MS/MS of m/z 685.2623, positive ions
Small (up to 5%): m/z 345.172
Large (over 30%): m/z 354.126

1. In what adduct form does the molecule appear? [2M+Na]+
2. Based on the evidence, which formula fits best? C17H21N3O2S
3. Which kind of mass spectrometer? Bruker timsTOF Pro 2
4. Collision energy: 20/40/60 eV combined
5. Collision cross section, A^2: 275.4
